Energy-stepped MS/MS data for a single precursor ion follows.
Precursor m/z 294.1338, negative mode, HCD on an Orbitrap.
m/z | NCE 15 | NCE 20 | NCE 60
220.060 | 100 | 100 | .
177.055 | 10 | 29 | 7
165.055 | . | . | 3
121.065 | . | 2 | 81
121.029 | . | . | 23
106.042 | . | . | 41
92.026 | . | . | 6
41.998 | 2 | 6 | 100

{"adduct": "[M-H]-", "fragments": "121.065 C8H9O-, 106.042 C7H6O-, 41.998 CNO-", "formula": "C15H21NO5", "smiles": "COc1cccc(CC(NC(=O)OC(C)(C)C)C(=O)O)c1", "name": "Boc-3-Methoxy-L-Phenylalanine"}
